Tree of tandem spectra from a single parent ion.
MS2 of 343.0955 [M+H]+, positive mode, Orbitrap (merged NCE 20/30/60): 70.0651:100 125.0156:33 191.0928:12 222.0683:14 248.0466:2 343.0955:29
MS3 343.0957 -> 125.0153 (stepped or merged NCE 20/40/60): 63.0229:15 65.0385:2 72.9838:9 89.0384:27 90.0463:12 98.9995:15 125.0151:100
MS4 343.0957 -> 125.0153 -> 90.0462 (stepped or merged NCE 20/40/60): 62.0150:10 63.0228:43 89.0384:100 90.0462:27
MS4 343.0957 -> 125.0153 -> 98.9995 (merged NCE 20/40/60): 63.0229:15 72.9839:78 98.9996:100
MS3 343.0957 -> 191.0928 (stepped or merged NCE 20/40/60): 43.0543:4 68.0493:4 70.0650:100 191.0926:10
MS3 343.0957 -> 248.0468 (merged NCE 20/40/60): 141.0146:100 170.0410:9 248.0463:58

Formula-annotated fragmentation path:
C17H16ClN4O2+ -(C10H10N4O2)-> C7H6Cl+ -(Cl)-> C7H6+
C17H16ClN4O2+ -(C10H10N4O2)-> C7H6Cl+ -(C2H2)-> C5H4Cl+
C17H16ClN4O2+ -(C8H5ClO)-> C9H11N4O+
FORMULA	C17H15ClN4O2
SMILES	N#Cc1nccnc1OC1CCN(C(=O)Cc2ccc(Cl)cc2)C1
